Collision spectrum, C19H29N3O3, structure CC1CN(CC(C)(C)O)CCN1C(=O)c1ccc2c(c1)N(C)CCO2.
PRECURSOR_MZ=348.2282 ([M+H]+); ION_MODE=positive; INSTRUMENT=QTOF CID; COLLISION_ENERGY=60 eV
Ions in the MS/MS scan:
mz:
148.0759, 120.0445, 176.0710, 133.0523, 92.0497, 77.0386, 91.0543, 120.0809, 103.0543, 79.0542, 65.0388, 130.0652
int:
100, 36, 23, 19, 13, 6, 4, 4, 4, 3, 3, 3
